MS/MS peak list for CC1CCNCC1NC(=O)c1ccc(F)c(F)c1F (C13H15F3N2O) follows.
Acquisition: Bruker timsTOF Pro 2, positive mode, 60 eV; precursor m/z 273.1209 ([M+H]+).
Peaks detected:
m/z: 81.014,81.071,82.065,98.096,131.011,145.026,159.006,159.018
abundance: 24,6,3,13,99,8,100,39
annotation: -,C6H9+,C5H8N+,C6H12N+,C6H2F3+,-,C7H2F3O+,-
Collision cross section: 158.1
